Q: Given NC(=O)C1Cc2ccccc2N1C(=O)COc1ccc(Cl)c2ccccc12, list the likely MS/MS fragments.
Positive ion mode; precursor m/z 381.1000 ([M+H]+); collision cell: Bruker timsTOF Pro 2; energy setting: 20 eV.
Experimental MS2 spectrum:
|mz|INTENSITY|
|---|---|
|336.0797|100|
|118.0657|64|
|130.0655|58|
|219.0211|32|
|191.0262|23|
|203.0817|12|
|294.0695|9|
|159.0677|8|
|204.0895|7|
